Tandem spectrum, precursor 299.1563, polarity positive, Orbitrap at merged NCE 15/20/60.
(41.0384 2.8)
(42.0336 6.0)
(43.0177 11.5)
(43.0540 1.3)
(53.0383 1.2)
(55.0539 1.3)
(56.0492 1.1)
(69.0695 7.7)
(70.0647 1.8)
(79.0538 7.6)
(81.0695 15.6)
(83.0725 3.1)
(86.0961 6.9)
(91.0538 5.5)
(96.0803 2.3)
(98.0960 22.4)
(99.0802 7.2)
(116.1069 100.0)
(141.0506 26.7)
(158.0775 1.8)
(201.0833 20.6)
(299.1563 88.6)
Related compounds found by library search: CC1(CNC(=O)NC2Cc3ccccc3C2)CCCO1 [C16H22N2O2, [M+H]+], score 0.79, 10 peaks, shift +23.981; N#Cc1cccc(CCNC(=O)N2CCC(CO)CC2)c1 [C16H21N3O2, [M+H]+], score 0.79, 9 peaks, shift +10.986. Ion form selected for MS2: [M+H]+. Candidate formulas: C15H20F2N2O2 (-0.9 ppm), C12H27ClN2O2S (+2.8 ppm), C10H18N8O3 (-3.9 ppm); 15 CHNOPSFCl formulas within 5 ppm. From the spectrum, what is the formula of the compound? C15H20F2N2O2. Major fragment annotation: 201.0833 C9H11F2N2O+, 141.0506 C8H7F2+, 116.1069 C6H14NO+, 98.0960 C6H12N+, 81.0695 C6H9+, 79.0538 C6H7+, 69.0695 C5H9+, 43.0177 C2H3O+. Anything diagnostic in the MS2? 91.0538 = benzyl/tropylium. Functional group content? urea, benzene ring. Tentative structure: CC1(C)OCCC1NC(=O)NCc1ccc(C(F)F)cc1.
